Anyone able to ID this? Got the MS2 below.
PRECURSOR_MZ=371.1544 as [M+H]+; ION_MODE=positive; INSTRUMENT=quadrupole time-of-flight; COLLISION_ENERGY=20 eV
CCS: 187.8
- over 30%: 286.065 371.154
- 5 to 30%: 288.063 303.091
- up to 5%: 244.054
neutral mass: 370.1463
precursor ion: C19H23N4O2S+
fragments: 303.091 C14H15N4O2S+; 286.065 C14H12N3O2S+; 244.054 C12H10N3OS+
formula: C19H22N4O2S
rdbe: 11
groups: amide, methoxy, thioether, benzene ring, pyridine
smiles: COc1ccc2c(C)cc3nnc(SCC(=O)NC(C)C4CC4)n3c2c1
